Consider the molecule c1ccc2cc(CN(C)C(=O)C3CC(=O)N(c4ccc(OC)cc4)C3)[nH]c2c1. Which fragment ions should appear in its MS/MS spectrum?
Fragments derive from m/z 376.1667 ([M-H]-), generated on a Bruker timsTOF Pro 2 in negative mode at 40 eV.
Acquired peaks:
159.0936 11 <C10H11N2->
124.0405 15 <C6H6NO2->
122.0594 2 <C7H8NO->
116.0510 3 <C8H6N->
112.0401 100 <C5H6NO2->
107.0372 6 <C6H5NO->
84.0446 19 <C4H6NO->
